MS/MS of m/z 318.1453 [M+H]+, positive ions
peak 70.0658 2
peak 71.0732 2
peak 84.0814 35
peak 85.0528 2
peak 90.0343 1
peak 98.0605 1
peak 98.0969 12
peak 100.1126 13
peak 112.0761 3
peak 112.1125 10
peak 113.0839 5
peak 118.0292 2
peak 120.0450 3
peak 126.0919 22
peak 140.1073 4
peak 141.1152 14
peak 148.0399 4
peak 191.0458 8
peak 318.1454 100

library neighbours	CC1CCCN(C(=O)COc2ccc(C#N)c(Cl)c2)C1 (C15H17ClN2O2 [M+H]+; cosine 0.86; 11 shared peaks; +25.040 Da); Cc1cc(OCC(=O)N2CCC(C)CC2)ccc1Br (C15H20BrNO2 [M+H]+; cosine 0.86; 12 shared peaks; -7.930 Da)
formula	C16H19N3O4
precursor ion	C16H20N3O4+
groups	amide, benzene ring, piperidine
smiles	CC1CCN(C(=O)COc2ccc3oc(C(N)=O)nc3c2)CC1
name	5-[2-(4-methylpiperidin-1-yl)-2-oxoethoxy]-1,3-benzoxazole-2-carboxamide
instrument	Bruker timsTOF Pro 2
collision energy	20/40/60 eV combined
ccs	183.2
